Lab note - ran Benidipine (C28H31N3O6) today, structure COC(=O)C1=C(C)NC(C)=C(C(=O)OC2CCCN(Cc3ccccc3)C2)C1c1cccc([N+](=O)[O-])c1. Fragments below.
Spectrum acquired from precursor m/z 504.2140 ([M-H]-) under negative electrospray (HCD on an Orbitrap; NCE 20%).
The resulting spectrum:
[122.0245,24], [268.0605,3], [295.0710,2], [313.0817,9], [381.1803,11], [472.1857,3], [504.2119,100]
